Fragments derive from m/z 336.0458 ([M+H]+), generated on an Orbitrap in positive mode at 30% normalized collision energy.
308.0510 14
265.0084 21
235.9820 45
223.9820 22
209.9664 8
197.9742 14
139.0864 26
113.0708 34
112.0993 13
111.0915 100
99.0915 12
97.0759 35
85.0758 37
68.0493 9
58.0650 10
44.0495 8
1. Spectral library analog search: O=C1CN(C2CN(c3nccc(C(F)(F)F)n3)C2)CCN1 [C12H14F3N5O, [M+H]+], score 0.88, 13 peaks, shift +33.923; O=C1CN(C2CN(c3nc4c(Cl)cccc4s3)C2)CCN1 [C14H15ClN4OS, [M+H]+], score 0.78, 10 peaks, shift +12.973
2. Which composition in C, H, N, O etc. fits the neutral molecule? C13H14BrN5O
3. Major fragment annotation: 235.9820 C9H7BrN3+; 111.0915 C6H11N2+; 85.0758 C4H9N2+
4. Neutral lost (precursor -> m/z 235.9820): C4H8N2O
5. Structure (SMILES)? C1C(=O)NCCN1C1CN(c2ncc(Br)cc2C#N)C1
